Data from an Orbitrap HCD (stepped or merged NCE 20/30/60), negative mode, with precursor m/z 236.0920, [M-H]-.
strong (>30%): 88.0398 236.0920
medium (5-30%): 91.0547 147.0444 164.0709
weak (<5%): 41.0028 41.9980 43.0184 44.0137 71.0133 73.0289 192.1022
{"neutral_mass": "237.1001", "precursor_ion": "C12H14NO4-", "fragments": "164.0709 C9H10NO2-, 147.0444 C9H7O2-, 91.0547 C7H7-, 88.0398 C3H6NO2-, 43.0184 C2H3O-", "diagnostic_ions": "41.9980 = cyanate", "formula": "C12H15NO4", "rdbe": "6", "class": "Organic acids and derivatives > Carboxylic acids and derivatives", "np_class": "Amino acids and Peptides / Small peptides / Dipeptides", "groups": "carboxylic acid; amide; alcohol; benzene ring", "smiles": "CC(O)C(=O)NC(Cc1ccccc1)C(=O)O", "name": "N-lactoyl-phenylalanine", "reported_from": "Mus musculus, Homo sapiens, Equus ferus, Equus caballus"}
